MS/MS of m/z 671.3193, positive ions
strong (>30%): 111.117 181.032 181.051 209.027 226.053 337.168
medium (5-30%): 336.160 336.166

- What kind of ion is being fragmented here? [2M+H]+
- Theoretical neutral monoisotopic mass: 335.1555
- Anyone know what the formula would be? C18H25NO3S
- Putative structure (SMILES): CC1CCCC(C)C1NC(=O)C1CCS(=O)(=O)c2ccccc21
- Which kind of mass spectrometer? Bruker timsTOF Pro 2
- Energy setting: 60 eV
- Collision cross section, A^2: 245.8
